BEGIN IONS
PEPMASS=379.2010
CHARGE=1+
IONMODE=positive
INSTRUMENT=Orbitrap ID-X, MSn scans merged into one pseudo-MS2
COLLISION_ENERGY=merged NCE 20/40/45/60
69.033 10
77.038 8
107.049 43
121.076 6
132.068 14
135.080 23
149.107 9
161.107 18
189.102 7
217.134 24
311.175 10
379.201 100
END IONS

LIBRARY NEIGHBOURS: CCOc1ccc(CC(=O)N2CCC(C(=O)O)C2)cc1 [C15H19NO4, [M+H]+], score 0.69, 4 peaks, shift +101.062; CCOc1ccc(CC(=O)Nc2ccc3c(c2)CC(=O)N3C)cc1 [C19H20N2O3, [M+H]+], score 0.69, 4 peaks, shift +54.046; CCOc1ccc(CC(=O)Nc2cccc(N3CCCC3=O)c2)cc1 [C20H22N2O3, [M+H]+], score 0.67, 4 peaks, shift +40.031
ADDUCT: [M+H]+
FORMULA: C23H26N2O3
DIAGNOSTIC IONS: 107.049 = hydroxybenzyl; 77.038 = phenyl
GROUPS: amide, benzene ring
SMILES: CCOc1ccc(CC(=O)Nc2ccc3c(c2)CCCN3C(=O)C2CC2)cc1
